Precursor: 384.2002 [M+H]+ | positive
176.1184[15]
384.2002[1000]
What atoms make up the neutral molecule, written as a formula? C18H24F3N5O. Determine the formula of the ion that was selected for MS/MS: C18H25F3N5O+. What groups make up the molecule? lactam, tertiary amine, piperazine, pyrimidine, trifluoromethyl. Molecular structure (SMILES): Cc1cc(N2CCN(C3CCN(CC(F)(F)F)C3=O)CC2)nc(C2CC2)n1. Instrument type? Orbitrap ID-X. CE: NCE 20.
